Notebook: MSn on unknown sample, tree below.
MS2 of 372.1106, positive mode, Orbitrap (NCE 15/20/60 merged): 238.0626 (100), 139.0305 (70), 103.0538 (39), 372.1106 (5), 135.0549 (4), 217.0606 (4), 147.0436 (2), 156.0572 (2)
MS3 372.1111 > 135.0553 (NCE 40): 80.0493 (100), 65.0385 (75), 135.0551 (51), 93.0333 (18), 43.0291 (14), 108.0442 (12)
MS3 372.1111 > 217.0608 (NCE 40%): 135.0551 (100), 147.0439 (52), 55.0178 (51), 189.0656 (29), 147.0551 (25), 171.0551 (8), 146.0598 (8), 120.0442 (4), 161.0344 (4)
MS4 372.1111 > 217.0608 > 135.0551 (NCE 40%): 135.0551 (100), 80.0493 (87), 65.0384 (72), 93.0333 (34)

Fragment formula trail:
C19H19ClN3O3+ -(C12H12ClNO2)-> C7H7N2O+
C19H19ClN3O3+ -(C8H10ClN)-> C11H9N2O3+ -(C4H2O2)-> C7H7N2O+
Precursor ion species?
[M+H]+
Formula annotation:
C19H18ClN3O3
Any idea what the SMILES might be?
O=C(CCC(=O)Nc1noc2ccccc12)NCCc1ccc(Cl)cc1
Annotated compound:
N-(1,2-BENZOXAZOL-3-YL)-N'-[2-(4-CHLOROPHENYL)ETHYL]BUTANEDIAMIDE
